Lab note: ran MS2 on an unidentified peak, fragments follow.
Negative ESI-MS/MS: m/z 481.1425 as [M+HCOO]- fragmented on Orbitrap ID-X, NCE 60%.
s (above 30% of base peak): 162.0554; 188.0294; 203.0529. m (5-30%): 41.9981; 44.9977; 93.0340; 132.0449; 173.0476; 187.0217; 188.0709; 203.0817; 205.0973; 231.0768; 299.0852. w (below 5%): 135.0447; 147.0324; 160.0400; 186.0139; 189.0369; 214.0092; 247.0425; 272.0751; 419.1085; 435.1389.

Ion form [M+HCOO]-; neutral M computed as 481.1425 - 44.9982 = 436.1443.
The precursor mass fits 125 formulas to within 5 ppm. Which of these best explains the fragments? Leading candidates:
C25H25FN2S2 -0.1 ppm, 98%
C14H26Cl2N10S +0.8 ppm, 98%
C24H24N2O4S -3.2 ppm, 99%
Of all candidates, C24H24N2O4S explains the product ions best (-3.2 ppm, RDBE 14).
What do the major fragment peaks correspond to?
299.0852 C16H15N2O2S-, loss of C9H10O4
231.0768 C12H11N2O3-, loss of C13H14O3S
203.0817 C11H11N2O2-, loss of C14H14O4S
203.0529 C12H11OS-, loss of C13H14N2O5
188.0709 C11H10NO2-, loss of C14H15NO4S
188.0294 C11H8OS-, loss of C14H17N2O5
187.0217 C11H7OS-, loss of C14H18N2O5
162.0554 C9H8NO2-, loss of C16H17NO4S
93.0340 C6H5O-, loss of C19H20N2O5S
The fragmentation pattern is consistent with COc1ccc(-c2cc(C(=O)N3CCN(C(=O)c4cccc(O)c4)CC3)sc2C)cc1, formula C24H24N2O4S.
